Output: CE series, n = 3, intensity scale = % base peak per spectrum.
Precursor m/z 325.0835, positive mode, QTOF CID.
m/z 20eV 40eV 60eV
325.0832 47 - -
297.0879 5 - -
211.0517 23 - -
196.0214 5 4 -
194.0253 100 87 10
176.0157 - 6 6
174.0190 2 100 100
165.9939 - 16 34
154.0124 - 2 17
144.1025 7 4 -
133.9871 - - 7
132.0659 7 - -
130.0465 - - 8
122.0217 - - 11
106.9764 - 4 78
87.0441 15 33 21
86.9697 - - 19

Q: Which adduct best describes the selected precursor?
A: [M+H]+
Q: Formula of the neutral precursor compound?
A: C12H15F3N2O3S
Q: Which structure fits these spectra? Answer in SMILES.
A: C(CC)(NC(=O)C1COCCO1)c1nc(C(F)(F)F)cs1
